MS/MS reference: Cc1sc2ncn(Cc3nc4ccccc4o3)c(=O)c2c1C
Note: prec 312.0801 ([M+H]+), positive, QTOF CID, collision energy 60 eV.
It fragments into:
77.039 83
78.034 4
92.025 6
102.034 34
104.050 100
130.040 4
132.045 84
163.034 5
